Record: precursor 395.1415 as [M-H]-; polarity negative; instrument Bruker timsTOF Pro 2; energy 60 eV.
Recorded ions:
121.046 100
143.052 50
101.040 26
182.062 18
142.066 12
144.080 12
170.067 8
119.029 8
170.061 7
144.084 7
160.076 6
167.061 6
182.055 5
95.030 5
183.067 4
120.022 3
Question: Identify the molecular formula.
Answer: C22H21FN2O4
Question: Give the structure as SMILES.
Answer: c1(F)ccc(C(CC(=O)O)NC(=O)CC2c3ccccc3C=CN2C(C)=O)cc1
